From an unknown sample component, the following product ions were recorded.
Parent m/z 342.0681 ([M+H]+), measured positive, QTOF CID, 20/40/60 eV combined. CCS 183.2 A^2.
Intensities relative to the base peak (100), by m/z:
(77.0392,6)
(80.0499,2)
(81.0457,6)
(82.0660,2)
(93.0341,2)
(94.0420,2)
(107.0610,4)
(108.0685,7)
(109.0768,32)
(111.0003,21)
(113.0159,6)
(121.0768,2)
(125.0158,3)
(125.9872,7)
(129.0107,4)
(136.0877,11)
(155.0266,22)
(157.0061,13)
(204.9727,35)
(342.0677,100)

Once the [M+H]+ adduct is accounted for, M = 342.0681 - 1.0073 = 341.0608 Da.
Formula: C14H16ClN3O3S, +2.2 ppm, RDBE 8 (one of 107 candidates at 10 ppm).
Here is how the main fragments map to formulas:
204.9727 C7H6ClO3S+, loss of C7H11N3
157.0061 C5H5N2O2S+, loss of C9H12ClNO
136.0877 C7H10N3+, loss of C7H7ClO3S
113.0159 C6H6Cl+, loss of C8H11N3O3S
111.0003 C6H4Cl+, loss of C8H13N3O3S
109.0768 C6H9N2+, loss of C8H8ClNO3S
108.0685 C6H8N2+, loss of C8H9ClNO3S
81.0457 C4H5N2+, loss of C10H12ClNO3S
77.0392 C6H5+, loss of C8H12ClN3O3S; phenyl
Q: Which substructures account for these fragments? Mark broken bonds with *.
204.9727 *S(=O)(=O)c1ccc(Cl)cc1OC
136.0877 *N1Cc2c[nH]nc2C(C)C1
113.0159 *c1ccc(Cl)cc1*
111.0003 *c1ccc(Cl)cc1*
Our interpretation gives 5-(4-chloro-2-methoxybenzenesulfonyl)-7-methyl-2H,4H,5H,6H,7H-pyrazolo[4,3-c]pyridine (C14H16ClN3O3S): COc1cc(Cl)ccc1S(=O)(=O)N1Cc2c[nH]nc2C(C)C1
